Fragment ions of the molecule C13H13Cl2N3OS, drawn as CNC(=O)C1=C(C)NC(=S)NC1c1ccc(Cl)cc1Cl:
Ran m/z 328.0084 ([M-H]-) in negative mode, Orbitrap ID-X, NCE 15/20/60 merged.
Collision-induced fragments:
328.0085 = 0.06 = C13H12Cl2N3OS-; 182.0390 = 0.85 = C7H8N3OS-; 125.0171 = 0.05; 91.0294 = 0.02; 57.9752 = 1.00 = CNS-
